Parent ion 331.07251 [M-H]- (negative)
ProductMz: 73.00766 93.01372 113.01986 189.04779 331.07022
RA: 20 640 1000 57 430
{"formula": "C17H14F2N2OS", "name": "N-(3-cyano-5-methyl-4,5,6,7-tetrahydro-1-benzothiophen-2-yl)-2,6-difluorobenzamide", "smiles": "CC1CCc2sc(NC(=O)c3c(F)cccc3F)c(C#N)c2C1", "instrument": "Orbitrap ID-X", "collision_energy": "stepped or merged NCE 20/30/60"}
